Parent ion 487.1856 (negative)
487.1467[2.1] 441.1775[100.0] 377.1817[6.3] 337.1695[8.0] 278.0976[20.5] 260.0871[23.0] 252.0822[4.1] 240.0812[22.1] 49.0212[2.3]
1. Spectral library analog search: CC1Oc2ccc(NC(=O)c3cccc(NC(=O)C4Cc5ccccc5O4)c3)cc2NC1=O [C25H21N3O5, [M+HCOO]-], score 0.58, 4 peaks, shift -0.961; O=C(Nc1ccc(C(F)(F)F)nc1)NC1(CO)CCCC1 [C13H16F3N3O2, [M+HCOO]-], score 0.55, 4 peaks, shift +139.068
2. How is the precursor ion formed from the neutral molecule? [M+HCOO]-
3. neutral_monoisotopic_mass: 442.1868
4. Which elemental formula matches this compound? C25H25F3N2O2
5. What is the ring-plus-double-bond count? 13
6. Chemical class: Alkaloids and derivatives / Harmala alkaloids
7. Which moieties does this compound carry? carboxylic acid, tertiary amine, benzene ring, indole, aryl fluoride
8. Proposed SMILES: CC1Cc2c([nH]c3ccccc23)C(c2c(F)cc(C=CC(=O)O)cc2F)N1CC(C)(C)F
9. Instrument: Orbitrap ID-X, MSn scans merged into one pseudo-MS2
10. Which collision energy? NCE 15/20/40/60 merged
